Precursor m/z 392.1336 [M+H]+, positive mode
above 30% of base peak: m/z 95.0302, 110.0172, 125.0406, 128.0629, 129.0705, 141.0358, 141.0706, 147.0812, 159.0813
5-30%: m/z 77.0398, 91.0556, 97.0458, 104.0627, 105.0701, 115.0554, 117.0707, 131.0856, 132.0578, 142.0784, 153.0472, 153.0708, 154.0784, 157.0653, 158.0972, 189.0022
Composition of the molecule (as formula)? C20H22FNO4S
Assign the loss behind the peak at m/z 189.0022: C13H17NO
Moieties: methoxy, sulfonamide, benzene ring, piperidine, aryl fluoride
Structure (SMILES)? COc1ccc(S(=O)(=O)N2CCC3(CC2)OCCc2ccccc23)cc1F
Which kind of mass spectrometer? Bruker timsTOF Pro 2
Which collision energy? 60 eV
Collision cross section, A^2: 190.1
